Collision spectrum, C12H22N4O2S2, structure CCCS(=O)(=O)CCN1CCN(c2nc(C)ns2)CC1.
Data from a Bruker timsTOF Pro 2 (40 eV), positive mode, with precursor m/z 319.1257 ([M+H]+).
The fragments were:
[68.0498, 10] | [70.0652, 8] | [80.0497, 9] | [82.0653, 38] | [96.0809, 8] | [97.0759, 8] | [101.0174, 20] | [116.0281, 33] | [127.0328, 30] | [129.0344, 9] | [142.0439, 100] | [168.0598, 41] | [178.0900, 16] | [197.0861, 70] | [211.1019, 14] | [319.1263, 11]
Collision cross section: 166.3
